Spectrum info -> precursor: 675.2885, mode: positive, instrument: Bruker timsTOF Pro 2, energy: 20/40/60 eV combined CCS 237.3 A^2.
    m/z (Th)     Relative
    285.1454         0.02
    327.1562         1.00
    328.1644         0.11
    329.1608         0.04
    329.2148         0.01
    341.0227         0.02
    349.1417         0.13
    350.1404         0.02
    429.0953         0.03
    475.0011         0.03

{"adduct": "[2M+Na]+", "formula": "C16H18N6O2", "precursor_ion": "C32H36N12NaO4+", "smiles": "CCN1CC(c2noc(Cn3ncc4cc(C)cnc43)n2)CC1=O"}
